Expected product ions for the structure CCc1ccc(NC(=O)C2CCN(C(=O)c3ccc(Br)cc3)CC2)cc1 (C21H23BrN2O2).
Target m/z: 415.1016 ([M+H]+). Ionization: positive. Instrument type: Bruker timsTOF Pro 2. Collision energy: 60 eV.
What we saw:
High [> 30 %]:
154.950 [C6H4Br+], 182.944 [C7H4BrO+]
Mid [5–30 %]:
94.042 [C6H6O+], 98.096 [C6H12N+]
Low [≤ 5 %]:
75.022 [C6H3+]
Collision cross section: 198.7
